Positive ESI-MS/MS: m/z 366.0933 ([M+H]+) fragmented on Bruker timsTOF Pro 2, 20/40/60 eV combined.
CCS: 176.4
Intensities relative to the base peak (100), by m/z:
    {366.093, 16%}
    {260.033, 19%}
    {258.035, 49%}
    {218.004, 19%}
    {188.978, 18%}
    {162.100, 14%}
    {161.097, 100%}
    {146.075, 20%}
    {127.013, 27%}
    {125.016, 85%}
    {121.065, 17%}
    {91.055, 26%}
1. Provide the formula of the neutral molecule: C18H20ClNO3S
2. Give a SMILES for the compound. COc1ccccc1C1CCN(S(=O)(=O)c2cc(Cl)ccc2C)C1
